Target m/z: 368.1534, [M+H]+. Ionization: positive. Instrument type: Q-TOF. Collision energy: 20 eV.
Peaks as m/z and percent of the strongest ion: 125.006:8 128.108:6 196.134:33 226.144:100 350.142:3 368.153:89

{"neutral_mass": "367.1453", "precursor_ion": "C18H26NO5S+", "fragments": "226.144 C12H20NO3+; 196.134 C11H18NO2+; 125.006 C6H5OS+", "formula": "C18H25NO5S", "rdbe": "7", "groups": "amide, sulfone, alcohol, benzene ring, piperidine", "smiles": "O=C(N1CCCC(CO)C1)C1(S(=O)(=O)c2ccccc2)CCOCC1"}
